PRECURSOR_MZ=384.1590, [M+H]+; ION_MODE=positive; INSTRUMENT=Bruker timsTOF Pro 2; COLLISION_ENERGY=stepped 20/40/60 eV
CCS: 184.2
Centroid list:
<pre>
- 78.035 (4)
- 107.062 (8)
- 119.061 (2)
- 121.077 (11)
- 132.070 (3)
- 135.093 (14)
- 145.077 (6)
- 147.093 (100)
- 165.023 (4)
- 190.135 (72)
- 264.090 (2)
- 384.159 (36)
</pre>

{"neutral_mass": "383.1513", "precursor_ion": "C20H23ClN5O+", "fragments": "165.023 C8H6ClN2+, 121.077 C7H9N2+, 78.035 C5H4N+", "formula": "C20H22ClN5O", "rdbe": "12", "groups": "tertiary amine; aniline nitrogen; benzene ring; pyridine; aryl chloride", "smiles": "C1CN(CCc2nc(-c3ccc(Cl)cc3)no2)CCN(c2ccccn2)C1", "name": "1-{2-[3-(4-chlorophenyl)-1,2,4-oxadiazol-5-yl]ethyl}-4-(pyridin-2-yl)-1,4-diazepane"}
